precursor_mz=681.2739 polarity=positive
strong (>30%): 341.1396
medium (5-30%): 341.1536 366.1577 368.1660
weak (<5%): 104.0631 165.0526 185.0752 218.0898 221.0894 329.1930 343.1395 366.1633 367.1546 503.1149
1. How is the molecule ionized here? [2M+H]+
2. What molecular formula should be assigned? C18H17FN4O2
3. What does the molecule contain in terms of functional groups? amide, benzene ring, aryl fluoride
4. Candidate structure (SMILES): CN(Cc1ccccc1F)C(=O)COc1cccc(-n2cncn2)c1
5. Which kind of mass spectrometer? Bruker timsTOF Pro 2
6. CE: stepped 20/40/60 eV
7. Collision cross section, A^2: 249.4
